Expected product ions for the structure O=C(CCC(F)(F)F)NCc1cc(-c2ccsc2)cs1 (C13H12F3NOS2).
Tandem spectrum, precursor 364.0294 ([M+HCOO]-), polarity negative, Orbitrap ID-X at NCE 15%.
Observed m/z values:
```
mz:318.023 int:51 = C13H11F3NOS2-
mz:298.017 int:39 = C13H10F2NOS2-
mz:278.011 int:11
mz:44.998 int:100
```
